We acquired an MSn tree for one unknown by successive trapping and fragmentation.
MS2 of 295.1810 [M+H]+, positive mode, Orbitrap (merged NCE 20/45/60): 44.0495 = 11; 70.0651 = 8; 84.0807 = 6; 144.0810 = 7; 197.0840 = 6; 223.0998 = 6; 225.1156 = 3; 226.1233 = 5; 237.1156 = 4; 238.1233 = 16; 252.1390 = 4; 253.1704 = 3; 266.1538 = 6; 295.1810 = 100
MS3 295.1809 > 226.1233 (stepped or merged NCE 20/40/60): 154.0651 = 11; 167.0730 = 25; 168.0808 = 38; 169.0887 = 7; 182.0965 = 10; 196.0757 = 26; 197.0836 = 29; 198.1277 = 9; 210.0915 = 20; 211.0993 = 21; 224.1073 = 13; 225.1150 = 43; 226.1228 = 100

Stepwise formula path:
C19H23N2O+ -(C4H7N)-> C15H16NO+
Q: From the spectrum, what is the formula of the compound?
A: C19H22N2O
Q: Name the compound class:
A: Alkaloids and derivatives > Eburnan-type alkaloids
Q: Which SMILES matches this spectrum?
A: CCC12CCCN3CCc4c(n(c5ccccc45)C(=O)C1)C32
Q: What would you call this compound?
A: eburnamonine
Q: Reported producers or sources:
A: Kopsia griffithii, Kopsia pauciflora, among others
